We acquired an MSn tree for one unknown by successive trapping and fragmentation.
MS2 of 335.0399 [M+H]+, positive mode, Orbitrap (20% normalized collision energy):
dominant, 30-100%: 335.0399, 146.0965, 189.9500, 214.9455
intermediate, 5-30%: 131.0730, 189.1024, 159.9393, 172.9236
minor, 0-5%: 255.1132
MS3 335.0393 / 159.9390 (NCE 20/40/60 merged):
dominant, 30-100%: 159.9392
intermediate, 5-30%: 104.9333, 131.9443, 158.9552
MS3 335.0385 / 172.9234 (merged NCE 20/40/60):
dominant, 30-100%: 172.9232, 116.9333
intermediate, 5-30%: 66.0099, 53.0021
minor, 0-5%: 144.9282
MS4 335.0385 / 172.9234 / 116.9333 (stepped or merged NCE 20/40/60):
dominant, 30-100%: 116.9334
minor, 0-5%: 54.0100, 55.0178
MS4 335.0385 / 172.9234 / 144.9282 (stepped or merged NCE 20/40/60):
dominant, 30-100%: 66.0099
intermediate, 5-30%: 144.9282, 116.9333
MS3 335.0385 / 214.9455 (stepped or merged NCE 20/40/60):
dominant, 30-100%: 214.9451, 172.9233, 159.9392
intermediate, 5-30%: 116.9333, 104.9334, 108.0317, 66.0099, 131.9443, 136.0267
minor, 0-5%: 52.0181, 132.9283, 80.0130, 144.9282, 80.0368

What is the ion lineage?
C15H16BrN2O2+, minus C11H13NO gives C4H3BrNO+
C15H16BrN2O2+, minus C10H14N2 gives C5H2BrO2+, minus C2O2 gives C3H2Br+
C15H16BrN2O2+, minus C10H14N2 gives C5H2BrO2+, minus CO gives C4H2BrO+
C15H16BrN2O2+, minus C9H12 gives C6H4BrN2O2+
Identify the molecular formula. C15H15BrN2O2
Structural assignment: Cc1cc(C)c(C=NNC(=O)c2ccc(Br)o2)c(C)c1
